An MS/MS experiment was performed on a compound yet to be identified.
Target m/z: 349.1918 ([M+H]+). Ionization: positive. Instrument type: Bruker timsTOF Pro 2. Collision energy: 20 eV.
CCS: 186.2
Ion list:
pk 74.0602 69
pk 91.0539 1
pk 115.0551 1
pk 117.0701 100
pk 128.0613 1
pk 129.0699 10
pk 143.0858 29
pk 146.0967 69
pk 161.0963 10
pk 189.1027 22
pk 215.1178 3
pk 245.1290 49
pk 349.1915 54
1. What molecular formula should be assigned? C22H24N2O2
2. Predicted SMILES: O=C(NC1CCOC(c2ccccc2)C1)NC1C2Cc3ccccc3C21
